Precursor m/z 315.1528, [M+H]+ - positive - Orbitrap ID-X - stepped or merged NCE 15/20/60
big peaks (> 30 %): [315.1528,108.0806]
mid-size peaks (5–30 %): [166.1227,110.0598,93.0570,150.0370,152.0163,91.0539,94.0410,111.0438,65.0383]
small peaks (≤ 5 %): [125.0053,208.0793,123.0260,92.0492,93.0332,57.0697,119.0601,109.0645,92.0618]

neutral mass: 314.1453
precursor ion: C18H23N2OS+
fragments: 166.1227 C10H16NO+; 150.0370 C8H8NS+; 110.0598 C6H8NO+; 108.0806 C7H10N+; 93.0570 C6H7N+
formula: C18H22N2OS
rdbe: 9
groups: aniline nitrogen; benzene ring
smiles: c1cc(NC(=S)Nc2ccc(OCCCC)cc2)ccc1C
